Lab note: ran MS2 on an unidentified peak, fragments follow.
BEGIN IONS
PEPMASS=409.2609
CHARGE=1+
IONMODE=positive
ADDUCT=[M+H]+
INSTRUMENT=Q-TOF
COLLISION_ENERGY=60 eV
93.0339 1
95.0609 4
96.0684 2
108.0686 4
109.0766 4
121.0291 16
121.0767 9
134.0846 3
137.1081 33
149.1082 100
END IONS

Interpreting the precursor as [M+H]+ gives M = 409.2609 - 1.0073, i.e. 408.2536 Da.
Tolerance 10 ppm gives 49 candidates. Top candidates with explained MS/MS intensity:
C21H33FN4O3 -0.1 ppm, 100%
C22H37N2O3P -1.4 ppm, 100%
C23H37ClN2O2 -1.8 ppm, 100%
C24H32N4O2 +2.7 ppm, 100%
Coverage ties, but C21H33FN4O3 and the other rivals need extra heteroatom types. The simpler C24H32N4O2 is right (+2.7 ppm; RDBE 11).
Reading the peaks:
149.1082 C9H13N2+, loss of C15H20N2O2
137.1081 C8H13N2+, loss of C16H20N2O2
121.0767 C7H9N2+, loss of C17H24N2O2
121.0291 C7H5O2+, loss of C17H28N4
109.0766 C6H9N2+, loss of C18H24N2O2
108.0686 C6H8N2+, loss of C18H25N2O2
95.0609 C5H7N2+, loss of C19H26N2O2
Candidate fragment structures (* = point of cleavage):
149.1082 *Cc1c(C)nc2n1CCCC2
137.1081 *c1c(C)nc2n1CCCC2
121.0767 *c1nc2n(c1*)CCCC2
121.0291 *Oc1ccc(C(*)=O)cc1
The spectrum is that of 1-[4-(cyclopropylmethoxy)benzoyl]-4-({2-methyl-5H,6H,7H,8H-imidazo[1,2-a]pyridin-3-yl}methyl)piperazine, C24H32N4O2, SMILES Cc1nc2n(c1CN1CCN(C(=O)c3ccc(OCC4CC4)cc3)CC1)CCCC2.
